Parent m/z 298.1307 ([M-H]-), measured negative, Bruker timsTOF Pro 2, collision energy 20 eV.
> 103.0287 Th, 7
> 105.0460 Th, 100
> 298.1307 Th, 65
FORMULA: C15H17N5O2
FRAGMENTS: 105.0460 C6H5N2-; 103.0287 C6H3N2-
GROUPS: amide; nitrile; imidazole
SMILES: C1(c2nccn2C)OCCC1NC(=O)c1cc(C#N)cn1C
